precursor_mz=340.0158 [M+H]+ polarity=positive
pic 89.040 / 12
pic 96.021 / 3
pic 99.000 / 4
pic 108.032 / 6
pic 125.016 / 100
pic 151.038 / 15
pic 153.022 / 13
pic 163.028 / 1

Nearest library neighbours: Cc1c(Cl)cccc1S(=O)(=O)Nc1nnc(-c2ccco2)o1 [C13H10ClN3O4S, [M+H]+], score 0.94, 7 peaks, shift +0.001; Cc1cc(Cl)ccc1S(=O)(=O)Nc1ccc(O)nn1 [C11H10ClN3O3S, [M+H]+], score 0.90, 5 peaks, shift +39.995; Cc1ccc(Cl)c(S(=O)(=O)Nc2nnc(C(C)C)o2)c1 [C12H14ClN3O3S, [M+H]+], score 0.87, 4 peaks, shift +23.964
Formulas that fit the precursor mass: C13H16Cl2FNS2 (0.0 ppm), C10H4F2N7O3P (+1.2 ppm), C13H10ClN3O4S (+1.4 ppm); 109 CHNOPSFCl formulas within 10 ppm
Formula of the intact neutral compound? C13H10ClN3O4S
What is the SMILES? Cc1ccc(Cl)c(S(=O)(=O)Nc2nnc(-c3ccco3)o2)c1
Instrument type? Bruker timsTOF Pro 2
Collision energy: 40 eV
Collision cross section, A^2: 170.0
